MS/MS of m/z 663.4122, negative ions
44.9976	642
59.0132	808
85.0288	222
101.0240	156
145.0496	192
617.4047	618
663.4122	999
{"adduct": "[M+HCOO]-", "formula": "C36H58O8", "fragments": "617.4047 C36H57O8-, 101.0240 C4H5O3-, 85.0288 C4H5O2-, 59.0132 C2H3O2-, 44.9976 CHO2-", "diagnostic_ions": "59.0132 = acetate or sugar cross-ring ion", "class": "Lipids and lipid-like molecules > Prenol lipids", "np_class": "Terpenoids; Triterpenoids; Oleanane triterpenoids", "smiles": "CC1OC(OC2CCC3(C)C(CCC4(C)C3C=CC35OCC6(CCC(C)(C)CC63)C(O)CC45C)C2(C)CO)C(O)C(O)C1O", "instrument": "Orbitrap ID-X", "collision_energy": "stepped or merged NCE 20/30/60"}
